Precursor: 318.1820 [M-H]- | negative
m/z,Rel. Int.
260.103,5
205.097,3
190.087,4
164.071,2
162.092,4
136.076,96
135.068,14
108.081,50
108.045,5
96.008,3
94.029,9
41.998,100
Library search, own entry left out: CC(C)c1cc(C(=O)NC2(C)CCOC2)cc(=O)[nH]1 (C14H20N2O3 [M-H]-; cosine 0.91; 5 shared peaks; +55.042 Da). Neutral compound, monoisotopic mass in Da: 319.1896. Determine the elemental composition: C17H25N3O3. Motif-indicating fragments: 41.998 = cyanate. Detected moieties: amide, lactam, pyridine, piperazine. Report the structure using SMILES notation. CC(C)CC1C(=O)NCCN1C(=O)c1cc(C(C)C)[nH]c(=O)c1. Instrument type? Orbitrap ID-X. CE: NCE 60.
